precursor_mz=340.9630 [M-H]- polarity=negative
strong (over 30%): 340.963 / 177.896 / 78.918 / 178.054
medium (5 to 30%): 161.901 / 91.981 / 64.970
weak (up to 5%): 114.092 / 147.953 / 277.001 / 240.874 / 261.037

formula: C9H15BrN2O3S2
smiles: CC(C)CC(O)CNS(=O)(=O)c1sncc1Br
instrument: Orbitrap ID-X
collision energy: NCE 20%
